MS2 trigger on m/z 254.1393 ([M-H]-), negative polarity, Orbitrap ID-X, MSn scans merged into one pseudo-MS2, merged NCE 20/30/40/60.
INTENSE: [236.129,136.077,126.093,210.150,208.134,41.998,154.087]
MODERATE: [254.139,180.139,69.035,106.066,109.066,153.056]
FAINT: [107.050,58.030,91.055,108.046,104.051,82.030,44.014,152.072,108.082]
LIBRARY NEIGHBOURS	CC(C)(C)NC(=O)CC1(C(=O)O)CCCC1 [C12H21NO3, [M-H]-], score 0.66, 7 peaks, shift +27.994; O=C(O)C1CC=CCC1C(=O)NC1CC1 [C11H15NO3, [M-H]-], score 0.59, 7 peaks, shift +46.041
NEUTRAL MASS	255.1471
CANDIDATE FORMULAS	C11H23F2NOS (-1.0 ppm), C13H21NO4 (-1.9 ppm), C7H22N5O3P (+2.2 ppm), C14H22FNS (+3.4 ppm); 5 CHNOPSFCl formulas within 5 ppm
FORMULA	C13H21NO4
FRAGMENTS	236.129 C13H18NO3-; 136.077 C8H10NO-; 126.093 C7H12NO-
SMILES	C(NC(=O)C1CCCC(C(=O)O)C1)C1(CO)CC1
